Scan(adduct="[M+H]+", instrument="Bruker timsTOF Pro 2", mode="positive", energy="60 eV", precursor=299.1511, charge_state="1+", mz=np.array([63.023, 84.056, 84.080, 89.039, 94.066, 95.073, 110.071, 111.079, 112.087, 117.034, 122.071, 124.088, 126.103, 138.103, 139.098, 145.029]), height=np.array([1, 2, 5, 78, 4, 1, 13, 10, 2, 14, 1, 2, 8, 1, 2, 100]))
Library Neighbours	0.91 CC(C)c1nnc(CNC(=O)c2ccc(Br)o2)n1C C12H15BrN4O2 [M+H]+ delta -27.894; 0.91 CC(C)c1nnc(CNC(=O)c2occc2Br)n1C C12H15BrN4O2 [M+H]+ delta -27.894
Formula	C16H18N4O2
Precursor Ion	C16H19N4O2+
Fragments	145.029 C9H5O2+; 126.103 C6H12N3+; 117.034 C8H5O+; 110.071 C5H8N3+; 89.039 C7H5+
Name	N-{[4-methyl-5-(propan-2-yl)-4H-1,2,4-triazol-3-yl]methyl}-1-benzofuran-3-carboxamide
Smiles	CC(C)c1nnc(CNC(=O)c2coc3ccccc23)n1C
